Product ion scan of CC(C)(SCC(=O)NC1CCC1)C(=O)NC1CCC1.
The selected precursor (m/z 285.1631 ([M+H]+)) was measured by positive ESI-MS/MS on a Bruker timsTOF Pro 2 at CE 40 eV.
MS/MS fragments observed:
strong (>30%): 72.0806 84.0808 87.0265 112.1124 115.0217 132.0483 186.0955
medium (5-30%): 70.0651 86.0602 95.0856 112.0754 140.1077 144.0482 188.0903
weak (<5%): 69.0337 98.0602 99.0266
CCS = 172.8
